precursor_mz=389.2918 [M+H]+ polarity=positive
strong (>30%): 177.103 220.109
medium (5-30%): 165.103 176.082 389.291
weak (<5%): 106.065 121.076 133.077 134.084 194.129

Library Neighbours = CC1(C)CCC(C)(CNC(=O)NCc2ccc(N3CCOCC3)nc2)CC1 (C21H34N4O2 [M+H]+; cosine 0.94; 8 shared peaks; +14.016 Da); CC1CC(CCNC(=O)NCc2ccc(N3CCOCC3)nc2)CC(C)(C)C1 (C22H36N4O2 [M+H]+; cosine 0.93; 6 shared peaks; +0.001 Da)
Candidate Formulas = C22H36N4O2 (+1.8 ppm), C19H40N4O2S (-6.9 ppm), C22H41FO2S (+8.7 ppm); 18 CHNOPSFCl formulas within 10 ppm
Formula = C22H36N4O2
Groups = urea; pyridine; morpholine
Name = 3-{[5-methyl-2-(propan-2-yl)cyclohexyl]methyl}-1-{[6-(morpholin-4-yl)pyridin-3-yl]methyl}urea
Smiles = CC1CCC(C(C)C)C(CNC(=O)NCc2ccc(N3CCOCC3)nc2)C1
Instrument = Bruker timsTOF Pro 2
Collision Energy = 40 eV
Ccs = 207.8
